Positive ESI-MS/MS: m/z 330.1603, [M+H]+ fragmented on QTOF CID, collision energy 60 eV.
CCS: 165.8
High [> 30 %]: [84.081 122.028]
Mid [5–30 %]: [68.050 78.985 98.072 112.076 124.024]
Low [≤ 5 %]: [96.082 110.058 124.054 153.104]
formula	C13H23N5O3S
groups	amide; sulfonamide; piperidine
smiles	Cc1nc(C)n(C2CCCN(C(=O)CN(C)S(C)(=O)=O)C2)n1
name	N-{2-[3-(3,5-dimethyl-1H-1,2,4-triazol-1-yl)piperidin-1-yl]-2-oxoethyl}-N-methylmethanesulfonamide
